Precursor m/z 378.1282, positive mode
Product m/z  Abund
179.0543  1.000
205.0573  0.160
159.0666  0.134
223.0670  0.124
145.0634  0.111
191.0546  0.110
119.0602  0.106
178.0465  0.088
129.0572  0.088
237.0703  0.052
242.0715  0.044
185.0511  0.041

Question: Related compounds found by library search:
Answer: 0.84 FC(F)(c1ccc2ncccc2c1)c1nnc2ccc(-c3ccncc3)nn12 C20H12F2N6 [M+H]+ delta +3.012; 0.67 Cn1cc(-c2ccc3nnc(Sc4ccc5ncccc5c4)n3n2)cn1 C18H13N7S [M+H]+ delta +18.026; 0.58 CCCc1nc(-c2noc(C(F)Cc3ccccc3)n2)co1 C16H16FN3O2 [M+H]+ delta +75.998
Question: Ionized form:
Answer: [M+H]+
Question: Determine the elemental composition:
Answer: C19H13F2N7
Question: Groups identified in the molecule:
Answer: benzene ring, pyridine, pyrazole
Question: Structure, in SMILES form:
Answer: Cn1cc(-c2ccc3nnc(C(F)(F)c4ccc5ncccc5c4)n3n2)cn1
Question: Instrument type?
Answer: Orbitrap ID-X
Question: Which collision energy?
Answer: NCE 60
